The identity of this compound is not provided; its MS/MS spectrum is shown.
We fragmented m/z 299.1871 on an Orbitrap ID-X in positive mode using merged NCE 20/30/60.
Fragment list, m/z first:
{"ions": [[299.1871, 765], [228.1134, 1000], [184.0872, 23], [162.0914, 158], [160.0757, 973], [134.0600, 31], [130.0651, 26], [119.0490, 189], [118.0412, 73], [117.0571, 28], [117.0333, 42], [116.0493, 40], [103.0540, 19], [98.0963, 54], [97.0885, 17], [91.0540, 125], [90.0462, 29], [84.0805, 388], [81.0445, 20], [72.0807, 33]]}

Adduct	[M+H]+
Neutral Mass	298.1794
Precursor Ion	C17H23N4O+
Fragments	228.1134 C13H14N3O+; 162.0914 C10H12NO+; 160.0757 C10H10NO+; 119.0490 C8H7O+; 84.0805 C5H10N+
Neutral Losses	C4H9N (pyrrolidine) to 228.1134
Diagnostic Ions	91.0540 = benzyl/tropylium
Formula	C17H22N4O
Rdbe	9
Groups	amide, tertiary amine, benzene ring, pyrrolidine, imidazole
Smiles	O=C(NCCN1CCCC1)c1cccc(Cn2ccnc2)c1
